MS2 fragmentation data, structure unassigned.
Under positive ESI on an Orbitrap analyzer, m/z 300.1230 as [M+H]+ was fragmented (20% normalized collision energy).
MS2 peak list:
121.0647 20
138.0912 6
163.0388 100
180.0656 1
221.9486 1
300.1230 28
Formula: C17H17NO4
Smiles: O=C(C=Cc1ccc(O)c(O)c1)NCCc1ccc(O)cc1
Name: n-trans-caffeoyltyramine
Reported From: Lycium chinense, Limoniastrum guyonianum, Ceratostigma willmottianum, Annona montana, among others
